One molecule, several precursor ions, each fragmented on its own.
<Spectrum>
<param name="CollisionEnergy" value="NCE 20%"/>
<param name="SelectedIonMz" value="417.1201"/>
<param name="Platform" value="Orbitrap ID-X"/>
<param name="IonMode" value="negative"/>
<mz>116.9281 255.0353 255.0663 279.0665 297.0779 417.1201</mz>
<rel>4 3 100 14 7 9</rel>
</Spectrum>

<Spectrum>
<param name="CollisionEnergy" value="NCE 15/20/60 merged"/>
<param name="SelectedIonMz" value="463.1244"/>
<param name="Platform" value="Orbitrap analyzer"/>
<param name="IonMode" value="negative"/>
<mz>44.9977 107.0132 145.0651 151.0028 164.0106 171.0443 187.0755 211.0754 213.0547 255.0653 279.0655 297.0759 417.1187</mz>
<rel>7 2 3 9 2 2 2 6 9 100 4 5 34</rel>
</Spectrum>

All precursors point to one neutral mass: 418.1274 from 417.1201 as [M-H]-, 418.1262 from 463.1244 as [M+HCOO]-.
1. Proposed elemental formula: C21H22O9
2. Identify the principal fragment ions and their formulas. from the [M+HCOO]- precursor, 417.1187 C21H21O9-, 255.0653 C15H11O4-, 213.0547 C13H9O3-, 151.0028 C7H3O4-, 44.9977 CHO2-
3. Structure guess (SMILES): O1c2cc(OC3OC(CO)C(O)C(O)C3O)cc(O)c2C(=O)CC1c1ccccc1
4. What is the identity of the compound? Pinocembrin-7-O-D-glucoside
